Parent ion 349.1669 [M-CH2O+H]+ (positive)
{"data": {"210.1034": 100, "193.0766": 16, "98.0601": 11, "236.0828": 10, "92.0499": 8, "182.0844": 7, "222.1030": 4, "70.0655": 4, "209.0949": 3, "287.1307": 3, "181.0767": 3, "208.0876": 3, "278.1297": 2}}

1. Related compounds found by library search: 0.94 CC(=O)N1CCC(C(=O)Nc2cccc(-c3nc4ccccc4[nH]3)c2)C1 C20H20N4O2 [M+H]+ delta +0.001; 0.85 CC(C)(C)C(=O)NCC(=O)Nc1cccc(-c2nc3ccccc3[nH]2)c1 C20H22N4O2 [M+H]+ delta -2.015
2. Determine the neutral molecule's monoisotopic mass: 378.1692
3. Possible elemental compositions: C21H22N4O3 (+2.6 ppm), C11H20F2N10O3 (+3.7 ppm), C11H28FN4O7P (+5.9 ppm), C19H32Cl2O3 (-7.0 ppm); 85 CHNOPSFCl formulas within 10 ppm
4. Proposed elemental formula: C21H22N4O3
5. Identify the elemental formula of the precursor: C20H21N4O2+
6. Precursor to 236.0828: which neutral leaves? C6H11NO
7. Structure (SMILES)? COCCN1CC(C(=O)Nc2cccc(-c3nc4ccccc4[nH]3)c2)CC1=O
8. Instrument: Bruker timsTOF Pro 2
9. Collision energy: 60 eV
10. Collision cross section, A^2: 178.0
